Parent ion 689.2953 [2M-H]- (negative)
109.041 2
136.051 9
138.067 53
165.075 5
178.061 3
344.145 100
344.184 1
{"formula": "C18H23N3O2S", "fragments": "178.061 C8H8N3O2-, 165.075 C10H13S-, 138.067 C6H8N3O-, 136.051 C6H6N3O-", "smiles": "c1c(C)nc(CNC(=O)CSc2ccc(C(C)(C)C)cc2)[nH]c1=O", "instrument": "Bruker timsTOF Pro 2", "collision_energy": "stepped 20/40/60 eV"}
